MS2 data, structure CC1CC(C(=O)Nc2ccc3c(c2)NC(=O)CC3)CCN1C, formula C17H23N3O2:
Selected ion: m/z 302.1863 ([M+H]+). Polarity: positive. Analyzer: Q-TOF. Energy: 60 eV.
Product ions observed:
S [> 30 %]	106.066 / 107.073 / 108.081 / 112.113 / 118.066 / 134.061 / 146.061 / 161.072
Collision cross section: 181.6
